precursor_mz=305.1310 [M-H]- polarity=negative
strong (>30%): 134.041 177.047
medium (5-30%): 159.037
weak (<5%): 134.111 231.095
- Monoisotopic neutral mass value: 306.1380
- Which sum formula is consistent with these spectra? C16H19FN2O3
- Give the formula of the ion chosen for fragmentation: C16H18FN2O3-
- Fragment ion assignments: 231.095 C13H12FN2O-; 177.047 C9H6FN2O-; 159.037 C9H4FN2-; 134.041 C8H5FN-
- Functional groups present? ester, amide, methoxy, benzene ring, indole, aryl fluoride
- Identify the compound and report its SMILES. CCC(C)(CC(=O)OC)NC(=O)c1c[nH]c2cc(F)ccc12
- Instrument: Bruker timsTOF Pro 2
- Energy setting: 40 eV
- Collision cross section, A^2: 172.2
